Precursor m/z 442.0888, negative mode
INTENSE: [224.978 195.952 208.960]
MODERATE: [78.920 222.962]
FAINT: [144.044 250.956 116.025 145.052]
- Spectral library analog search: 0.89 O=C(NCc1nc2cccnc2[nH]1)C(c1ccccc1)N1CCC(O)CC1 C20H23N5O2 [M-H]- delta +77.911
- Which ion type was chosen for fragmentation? [M-H]-
- Exact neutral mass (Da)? 443.0957
- Suggest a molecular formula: C20H22BrN5O2
- Are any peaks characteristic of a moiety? 78.920 = bromide
- Unsaturation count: 12
- Output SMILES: O=C(NCc1nc2ncc(Br)cc2[nH]1)C(c1ccccc1)N1CCC(O)CC1
- Which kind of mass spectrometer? Bruker timsTOF Pro 2
- Which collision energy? 60 eV
- CCS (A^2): 200.7
